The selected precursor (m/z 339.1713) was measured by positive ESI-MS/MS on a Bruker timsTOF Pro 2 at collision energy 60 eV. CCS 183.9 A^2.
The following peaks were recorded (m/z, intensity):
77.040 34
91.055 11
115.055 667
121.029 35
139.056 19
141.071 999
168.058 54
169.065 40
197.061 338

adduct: [M+H]+
formula: C20H22N2O3
groups: amide; benzene ring
smiles: CC(=O)N1CCCN(C(=O)c2ccc(Oc3ccccc3)cc2)CC1
name: 1-[4-(4-phenoxybenzoyl)-1,4-diazepan-1-yl]ethan-1-one
